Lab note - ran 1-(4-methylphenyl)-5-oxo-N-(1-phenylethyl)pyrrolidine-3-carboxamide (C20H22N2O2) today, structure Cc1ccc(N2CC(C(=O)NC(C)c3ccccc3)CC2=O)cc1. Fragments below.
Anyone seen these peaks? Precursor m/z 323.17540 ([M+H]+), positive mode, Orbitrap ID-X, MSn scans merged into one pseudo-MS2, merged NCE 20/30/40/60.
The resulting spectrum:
mz,intensity,formula
51.02289,20,C4H3+
65.03850,45,
77.03847,21,C6H5+
79.05404,14,C6H7+
91.05414,54,C7H7+
92.06197,9,C7H8+
93.06977,6,C7H9+
95.04902,14,C6H7O+
100.03896,3,C4H6NO2+
103.05406,10,C8H7+
105.06964,73,C8H9+
109.06471,2,
120.08058,100,C8H10N+
204.10162,3,C12H14NO2+
219.11275,50,C12H15N2O2+
323.17441,7,C20H23N2O2+
